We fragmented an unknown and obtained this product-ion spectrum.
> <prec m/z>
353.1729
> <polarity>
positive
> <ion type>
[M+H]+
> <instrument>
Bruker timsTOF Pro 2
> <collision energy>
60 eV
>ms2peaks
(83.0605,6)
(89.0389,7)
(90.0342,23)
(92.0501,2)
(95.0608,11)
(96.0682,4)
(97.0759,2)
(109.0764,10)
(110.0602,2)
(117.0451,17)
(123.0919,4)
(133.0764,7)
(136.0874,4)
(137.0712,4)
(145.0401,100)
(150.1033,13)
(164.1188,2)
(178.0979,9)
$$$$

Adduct [M+H]+ -> M = 353.1729 - 1.0073 = 352.1656 Da
Only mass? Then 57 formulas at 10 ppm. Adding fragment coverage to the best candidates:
C15H21FN6O3 -0.8 ppm, 99%
C16H25N4O3P -2.3 ppm, 99%
C18H20N6O2 +2.4 ppm, 99%
C17H25ClN4O2 -2.8 ppm, 99%
C15H24N6O2S -7.2 ppm, 99%
Tie-break: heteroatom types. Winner C18H20N6O2 (+2.4 ppm, RDBE 12); runner-up C15H21FN6O3 needs more element kinds.
Fragment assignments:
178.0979 C9H12N3O+, loss of C9H9N3O
150.1033 C8H12N3+, loss of C10H9N3O2
145.0401 C8H5N2O+, loss of C10H16N4O
133.0764 C8H9N2+, loss of C10H12N4O2
117.0451 C7H5N2+, loss of C11H16N4O2
109.0764 C6H9N2+, loss of C12H12N4O2
95.0608 C5H7N2+, loss of C13H14N4O2
90.0342 C6H4N+, loss of C12H17N5O2
83.0605 C4H7N2+, loss of C14H14N4O2
Annotation: CN1C(=O)CCC(NC(=O)c2n[nH]c3ccccc23)C1c1cncn1C, C18H20N6O2
